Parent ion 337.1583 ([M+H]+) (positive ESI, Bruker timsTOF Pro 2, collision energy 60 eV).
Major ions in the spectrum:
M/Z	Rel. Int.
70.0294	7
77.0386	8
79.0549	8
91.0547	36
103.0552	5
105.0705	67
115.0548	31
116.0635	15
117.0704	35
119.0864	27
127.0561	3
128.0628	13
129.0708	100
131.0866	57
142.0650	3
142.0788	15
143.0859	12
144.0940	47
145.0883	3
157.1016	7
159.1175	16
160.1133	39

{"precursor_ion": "C17H25N2O3S+", "formula": "C17H24N2O3S", "rdbe": "7", "groups": "sulfone, urea, benzene ring", "smiles": "CC(C)c1cccc2c1CCN(C(=O)N1CCS(=O)(=O)CC1)C2", "name": "4-[5-(propan-2-yl)-1,2,3,4-tetrahydroisoquinoline-2-carbonyl]-1lambda6-thiomorpholine-1,1-dione"}
